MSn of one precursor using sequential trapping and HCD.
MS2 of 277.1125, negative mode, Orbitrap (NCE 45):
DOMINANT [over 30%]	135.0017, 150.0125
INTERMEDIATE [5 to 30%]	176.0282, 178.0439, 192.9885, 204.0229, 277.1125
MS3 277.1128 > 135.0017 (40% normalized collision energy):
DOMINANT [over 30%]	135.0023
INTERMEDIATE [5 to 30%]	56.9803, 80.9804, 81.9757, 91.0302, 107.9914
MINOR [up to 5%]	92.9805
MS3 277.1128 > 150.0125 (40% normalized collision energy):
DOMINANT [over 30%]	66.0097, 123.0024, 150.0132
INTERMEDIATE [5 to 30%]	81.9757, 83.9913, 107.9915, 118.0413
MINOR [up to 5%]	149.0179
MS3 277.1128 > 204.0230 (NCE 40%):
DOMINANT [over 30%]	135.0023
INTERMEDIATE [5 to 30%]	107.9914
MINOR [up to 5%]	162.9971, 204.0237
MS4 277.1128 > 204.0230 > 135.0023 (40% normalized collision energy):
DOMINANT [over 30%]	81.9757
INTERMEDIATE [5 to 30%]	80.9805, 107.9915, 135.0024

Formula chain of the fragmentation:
C13H17N4OS- -(C7H14N2O)-> C6H3N2S-
C13H17N4OS- -(C7H13NO)-> C6H4N3S-
C13H17N4OS- -(C4H11N)-> C9H6N3OS- -(C3H3NO)-> C6H3N2S-
Adduct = [M-H]-
Formula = C13H18N4OS
Smiles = CC(Nc1ncnc2ccsc12)C(=O)NC(C)(C)C
